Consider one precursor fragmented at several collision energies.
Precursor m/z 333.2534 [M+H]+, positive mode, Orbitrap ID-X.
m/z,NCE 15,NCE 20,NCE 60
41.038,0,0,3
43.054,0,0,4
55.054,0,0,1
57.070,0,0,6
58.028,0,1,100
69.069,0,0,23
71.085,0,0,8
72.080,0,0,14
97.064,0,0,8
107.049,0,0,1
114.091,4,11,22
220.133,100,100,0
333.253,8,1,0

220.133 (C13H18NO2+) is most intense at low collision energy but is overtaken by 58.028 (C2H4NO+) at high collision energy.
Question: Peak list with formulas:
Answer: 220.133 C13H18NO2+, 114.091 C6H12NO+, 72.080 C4H10N+, 69.069 C5H9+, 58.028 C2H4NO+
Question: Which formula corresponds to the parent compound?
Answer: C20H32N2O2
Question: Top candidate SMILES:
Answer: CC(C)(C)NC(=O)COc1ccc(CNC2CCCCCC2)cc1
